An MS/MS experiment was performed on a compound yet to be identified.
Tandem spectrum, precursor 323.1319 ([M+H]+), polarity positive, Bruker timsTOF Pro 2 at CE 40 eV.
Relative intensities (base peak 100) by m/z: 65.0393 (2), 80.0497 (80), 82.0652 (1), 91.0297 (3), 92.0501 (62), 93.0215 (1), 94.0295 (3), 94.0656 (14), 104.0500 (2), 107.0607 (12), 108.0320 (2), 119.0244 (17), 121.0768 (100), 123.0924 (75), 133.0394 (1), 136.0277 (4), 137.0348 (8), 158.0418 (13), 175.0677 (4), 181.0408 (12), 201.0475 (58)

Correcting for [M+H]+, the parent compound comes out at 323.1319 - 1.0073 = 322.1246 Da.
Accurate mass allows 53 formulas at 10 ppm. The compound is C15H16F2N4O2 (+1.5 ppm, 9 rings plus double bonds).
Breaking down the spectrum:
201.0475 C8H7F2N2O2+, loss of C7H10N2
181.0408 C8H6FN2O2+, loss of C7H11FN2
175.0677 C7H9F2N2O+, loss of C8H8N2O
158.0418 C7H6F2NO+, loss of C8H11N3O
137.0348 C6H5N2O2+, loss of C9H12F2N2
119.0244 C6H3N2O+, loss of C9H14F2N2O
107.0607 C6H7N2+, loss of C9H10F2N2O2
94.0656 C6H8N+, loss of C9H9F2N3O2
80.0497 C5H6N+, loss of C10H11F2N3O2
Rough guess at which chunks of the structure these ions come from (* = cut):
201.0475 *C(=O)Nc1cccc(OCC(F)F)n1
175.0677 *Nc1cccc(OCC(F)F)n1
158.0418 *c1cccc(OCC(F)F)n1
137.0348 *Oc1cccc(NC(*)=O)n1
Assigned: 1-[6-(2,2-difluoroethoxy)pyridin-2-yl]-3-methyl-3-[(pyridin-4-yl)methyl]urea / C15H16F2N4O2 / C(F)(F)COc1cccc(NC(=O)N(C)Cc2ccncc2)n1
